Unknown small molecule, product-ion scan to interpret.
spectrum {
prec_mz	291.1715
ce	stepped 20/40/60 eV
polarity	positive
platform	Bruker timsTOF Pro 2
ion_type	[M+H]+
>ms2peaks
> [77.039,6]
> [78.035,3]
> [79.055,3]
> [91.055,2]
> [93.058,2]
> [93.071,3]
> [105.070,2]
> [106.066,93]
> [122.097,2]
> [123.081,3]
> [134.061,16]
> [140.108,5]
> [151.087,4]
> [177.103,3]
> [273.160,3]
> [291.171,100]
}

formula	C16H22N2O3
name	N-[(1R,3R)-3-hydroxy-7-oxaspiro[3.5]nonan-1-yl]-3-(pyridin-4-yl)propanamide
smiles	O=C(CCc1ccncc1)NC1CC(O)C12CCOCC2
